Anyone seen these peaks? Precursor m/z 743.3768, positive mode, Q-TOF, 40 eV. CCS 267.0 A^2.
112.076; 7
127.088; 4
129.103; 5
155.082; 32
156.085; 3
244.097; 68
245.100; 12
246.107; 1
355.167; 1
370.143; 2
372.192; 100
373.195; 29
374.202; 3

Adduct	[2M+H]+
Neutral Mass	371.1845
Formula	C20H25N3O4
Precursor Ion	C40H51N6O8+
Groups	amide; benzene ring; indole; piperidine
Smiles	c12[nH]c(C(=O)N3CCC(C(N)=O)CC3)cc1c(OCC)cc1c2OC(C)C1
